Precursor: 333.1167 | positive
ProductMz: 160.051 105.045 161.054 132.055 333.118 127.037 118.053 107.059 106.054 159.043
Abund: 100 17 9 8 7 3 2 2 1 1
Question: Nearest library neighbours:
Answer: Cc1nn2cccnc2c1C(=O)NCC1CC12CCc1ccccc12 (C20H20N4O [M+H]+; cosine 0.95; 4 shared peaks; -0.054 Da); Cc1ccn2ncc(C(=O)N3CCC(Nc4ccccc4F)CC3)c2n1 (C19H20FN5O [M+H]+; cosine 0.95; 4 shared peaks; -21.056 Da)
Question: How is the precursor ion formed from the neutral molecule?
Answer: [M+H]+
Question: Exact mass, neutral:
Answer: 332.1085
Question: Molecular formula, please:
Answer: C16H14F2N4O2
Question: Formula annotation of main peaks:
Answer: 132.055 C7H6N3+
Question: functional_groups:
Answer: amide, benzene ring, pyrazole, pyrimidine, aryl fluoride
Question: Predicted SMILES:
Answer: Cc1nn2cccnc2c1C(=O)NCCOc1ccc(F)c(F)c1
Question: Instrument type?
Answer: Bruker timsTOF Pro 2
Question: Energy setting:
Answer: 20/40/60 eV combined
